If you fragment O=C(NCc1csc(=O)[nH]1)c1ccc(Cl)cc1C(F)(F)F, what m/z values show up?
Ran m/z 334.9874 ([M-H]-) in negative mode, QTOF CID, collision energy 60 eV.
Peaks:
92.9934 | 5
95.0233 | 5
99.9842 | 17
99.9883 | 7
111.9847 | 14
143.0104 | 13
178.0081 | 4
178.9880 | 100
229.9923 | 7
Ion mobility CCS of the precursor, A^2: 169.8
